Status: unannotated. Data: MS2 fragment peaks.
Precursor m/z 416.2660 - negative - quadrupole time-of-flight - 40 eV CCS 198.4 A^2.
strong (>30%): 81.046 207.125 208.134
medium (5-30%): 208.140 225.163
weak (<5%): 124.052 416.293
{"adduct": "[M-H]-", "formula": "C22H35N5O3", "smiles": "CC(C)C(NC(=O)C1CCCCC1)C(=O)N1CCC(NC(=O)c2cnn(C)c2)CC1"}
